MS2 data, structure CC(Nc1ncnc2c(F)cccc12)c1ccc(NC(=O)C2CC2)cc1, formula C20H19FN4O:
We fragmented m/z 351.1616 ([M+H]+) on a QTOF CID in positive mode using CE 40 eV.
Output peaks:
Peak m/z   int
---------------------
69.0342    2
120.0819   100
147.0366   2
164.0630   44
188.1078   6
